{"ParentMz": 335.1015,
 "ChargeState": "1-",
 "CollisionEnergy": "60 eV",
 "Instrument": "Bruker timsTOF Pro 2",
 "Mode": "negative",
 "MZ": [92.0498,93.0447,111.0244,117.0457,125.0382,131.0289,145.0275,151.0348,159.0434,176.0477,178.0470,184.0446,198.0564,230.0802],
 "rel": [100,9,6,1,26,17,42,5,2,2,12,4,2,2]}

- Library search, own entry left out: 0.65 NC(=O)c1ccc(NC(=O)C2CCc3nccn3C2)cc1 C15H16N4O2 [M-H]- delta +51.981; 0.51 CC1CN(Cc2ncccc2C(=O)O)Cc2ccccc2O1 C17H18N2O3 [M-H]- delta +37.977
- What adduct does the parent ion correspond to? [M-H]-
- Calculate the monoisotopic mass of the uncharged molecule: 336.1086
- Assigned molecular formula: C17H15F3N2O2
- Functional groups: carboxylic acid, tertiary amine, benzene ring, pyridine, trifluoromethyl
- Give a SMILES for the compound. O=C(O)c1cccnc1CN1CCc2ccc(C(F)(F)F)cc2C1
